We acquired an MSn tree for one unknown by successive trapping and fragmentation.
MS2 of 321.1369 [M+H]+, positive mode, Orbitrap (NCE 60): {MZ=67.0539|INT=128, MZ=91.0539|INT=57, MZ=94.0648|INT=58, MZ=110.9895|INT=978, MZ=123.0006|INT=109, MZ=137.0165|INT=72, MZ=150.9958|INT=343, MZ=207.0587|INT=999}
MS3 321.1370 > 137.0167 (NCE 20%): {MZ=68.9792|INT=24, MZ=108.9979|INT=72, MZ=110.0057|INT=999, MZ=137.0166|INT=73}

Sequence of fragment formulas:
C15H21N4O2S+ -(C9H16N2O2)-> C6H5N2S+
1. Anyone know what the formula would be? C15H20N4O2S
2. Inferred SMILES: CC(C)NC(=O)N1CCCC(c2nnc(-c3cccs3)o2)C1
